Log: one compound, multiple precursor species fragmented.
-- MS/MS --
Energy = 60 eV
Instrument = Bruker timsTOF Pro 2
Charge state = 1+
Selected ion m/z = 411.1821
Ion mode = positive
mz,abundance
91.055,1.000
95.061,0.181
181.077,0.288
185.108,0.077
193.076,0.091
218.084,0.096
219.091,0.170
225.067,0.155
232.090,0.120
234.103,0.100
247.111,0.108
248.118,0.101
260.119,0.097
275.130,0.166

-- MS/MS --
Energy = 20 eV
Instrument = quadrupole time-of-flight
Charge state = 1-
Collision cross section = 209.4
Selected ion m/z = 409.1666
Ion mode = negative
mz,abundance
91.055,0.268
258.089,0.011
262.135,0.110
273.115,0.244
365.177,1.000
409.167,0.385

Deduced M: 410.1748 from 411.1821 as [M+H]+, 410.1739 from 409.1666 as [M-H]-.
Give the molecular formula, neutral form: C25H22N4O2. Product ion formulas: from the [M+H]+ precursor, 275.130 C17H15N4+, 225.067 C13H9N2O2+, 219.091 C15H11N2+, 181.077 C12H9N2+, 91.055 C7H7+. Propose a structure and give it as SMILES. c1ccc(CN2CC(=Cc3cn(C)cn3)c3nc4ccccc4c(C(=O)O)c3C2)cc1. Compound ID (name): 2-benzyl-4-[(1-methyl-1H-imidazol-4-yl)methylidene]-1H,2H,3H,4H-benzo[b]1,6-naphthyridine-10-carboxylic acid.
